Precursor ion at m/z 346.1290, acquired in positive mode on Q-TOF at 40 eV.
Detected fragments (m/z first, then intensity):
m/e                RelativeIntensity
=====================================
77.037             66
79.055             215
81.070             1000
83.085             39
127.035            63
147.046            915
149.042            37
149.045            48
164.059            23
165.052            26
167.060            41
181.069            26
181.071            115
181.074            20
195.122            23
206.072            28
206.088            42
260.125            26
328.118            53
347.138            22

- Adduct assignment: [M+H]+
- How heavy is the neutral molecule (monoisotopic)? 345.1210
- Proposed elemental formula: C16H21F2NO3S
- What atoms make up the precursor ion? C16H22F2NO3S+
- What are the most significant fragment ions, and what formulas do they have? 127.035 C7H5F2+, 81.070 C6H9+, 77.037 C6H5+
- Peaks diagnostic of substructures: 77.037 = phenyl
- Annotated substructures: sulfone; alcohol; tertiary amine; benzene ring; pyrrolidine; aryl fluoride
- Proposed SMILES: O=S1(=O)CCC(CN2CC(O)CC2c2ccc(F)c(F)c2)CC1
